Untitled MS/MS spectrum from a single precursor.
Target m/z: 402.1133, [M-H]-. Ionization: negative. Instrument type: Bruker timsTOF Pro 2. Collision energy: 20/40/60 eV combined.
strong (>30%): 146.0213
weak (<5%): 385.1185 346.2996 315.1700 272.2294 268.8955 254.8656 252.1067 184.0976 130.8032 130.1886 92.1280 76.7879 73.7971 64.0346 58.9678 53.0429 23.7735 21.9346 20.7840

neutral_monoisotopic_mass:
403.1202
Best-fit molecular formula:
C19H21N3O5S
Contained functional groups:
amide; methoxy; sulfonamide; benzene ring; indole
Any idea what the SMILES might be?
COc1cc(OC)c2[nH]c(C(=O)NC(C)c3cccc(S(N)(=O)=O)c3)cc2c1
